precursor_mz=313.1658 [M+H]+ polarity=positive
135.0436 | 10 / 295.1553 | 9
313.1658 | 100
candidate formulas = C13H25FO7 (+0.3 ppm), C17H20N4O2 (-0.3 ppm), C17H28OS2 (+1.2 ppm); 17 CHNOPSFCl formulas within 5 ppm
formula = C17H20N4O2
neutral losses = H2O (water) to 295.1553
groups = amide; methoxy; benzene ring; pyrrolidine; pyrimidine
smiles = COc1ccccc1C(=O)NCc1nccc(N2CCCC2)n1
instrument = Orbitrap ID-X
collision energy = 20% (normalized)
